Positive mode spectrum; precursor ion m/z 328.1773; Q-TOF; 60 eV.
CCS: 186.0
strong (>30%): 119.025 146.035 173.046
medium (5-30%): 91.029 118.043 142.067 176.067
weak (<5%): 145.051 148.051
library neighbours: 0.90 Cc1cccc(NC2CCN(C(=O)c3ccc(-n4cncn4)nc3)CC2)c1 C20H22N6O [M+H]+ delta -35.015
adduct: [M+H]+
neutral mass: 327.1695
formula: C17H21N5O2
fragments: 173.046 C8H5N4O+; 145.051 C7H5N4+; 119.025 C6H3N2O+; 91.029 C5H3N2+
rdbe: 10
smiles: O=C(c1ccc(-n2cncn2)nc1)N1CCC(OCC2CC2)CC1
name: 5-[4-(cyclopropylmethoxy)piperidine-1-carbonyl]-2-(1H-1,2,4-triazol-1-yl)pyridine
